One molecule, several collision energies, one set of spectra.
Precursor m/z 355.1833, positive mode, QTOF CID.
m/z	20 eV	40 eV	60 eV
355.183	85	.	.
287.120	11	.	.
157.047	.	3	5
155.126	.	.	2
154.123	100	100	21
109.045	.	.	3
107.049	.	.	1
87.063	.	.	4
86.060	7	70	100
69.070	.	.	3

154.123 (C9H16NO+) dominates at low energy and 86.060 (C4H8NO+) at high energy.
Q: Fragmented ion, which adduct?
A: [M+H]+
Q: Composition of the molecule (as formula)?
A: C18H24F2N2O3
Q: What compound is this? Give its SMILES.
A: O=C(NCc1cccc(OC(F)F)c1)C1COCCN1C1CCCC1
